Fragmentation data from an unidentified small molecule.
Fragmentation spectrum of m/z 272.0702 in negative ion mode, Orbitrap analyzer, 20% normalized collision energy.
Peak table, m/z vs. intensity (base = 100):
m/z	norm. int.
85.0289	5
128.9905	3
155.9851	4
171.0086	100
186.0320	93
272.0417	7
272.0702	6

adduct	[M-H]-
neutral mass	273.0768
precursor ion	C12H15ClNO4-
fragments	186.0320 C8H9ClNO2-, 85.0289 C4H5O2-
formula	C12H16ClNO4
rdbe	5
groups	amide, alcohol, methoxy, benzene ring, aryl chloride
smiles	c1c(NC(=O)CCCO)c(OC)cc(Cl)c1OC
